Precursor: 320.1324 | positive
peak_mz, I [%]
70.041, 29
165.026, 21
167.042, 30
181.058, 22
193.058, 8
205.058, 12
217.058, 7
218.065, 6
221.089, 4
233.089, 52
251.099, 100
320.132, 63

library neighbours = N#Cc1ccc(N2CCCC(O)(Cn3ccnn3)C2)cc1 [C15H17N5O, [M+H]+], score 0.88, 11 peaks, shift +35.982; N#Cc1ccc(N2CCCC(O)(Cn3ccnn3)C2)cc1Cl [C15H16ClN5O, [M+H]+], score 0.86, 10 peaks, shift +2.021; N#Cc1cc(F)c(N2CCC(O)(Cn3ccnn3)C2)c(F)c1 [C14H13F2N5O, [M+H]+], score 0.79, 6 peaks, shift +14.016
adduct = [M+H]+
formula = C15H15F2N5O
fragments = 251.099 C13H13F2N2O+; 233.089 C13H11F2N2+; 167.042 C8H5F2N2+
smiles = N#Cc1cc(F)c(N2CCCC(O)(Cn3ccnn3)C2)c(F)c1
instrument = Bruker timsTOF Pro 2
collision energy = stepped 20/40/60 eV
ccs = 177.8
